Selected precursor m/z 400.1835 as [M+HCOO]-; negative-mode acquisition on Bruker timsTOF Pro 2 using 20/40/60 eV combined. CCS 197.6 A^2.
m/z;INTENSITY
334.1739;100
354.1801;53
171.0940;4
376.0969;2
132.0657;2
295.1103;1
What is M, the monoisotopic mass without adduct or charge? 355.1871
Chemical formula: C18H24F3N3O
Best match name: N-(1-phenylpiperidin-4-yl)-3-(trifluoromethyl)piperidine-1-carboxamide
Annotated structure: O=C(NC1CCN(c2ccccc2)CC1)N1CCCC(C(F)(F)F)C1
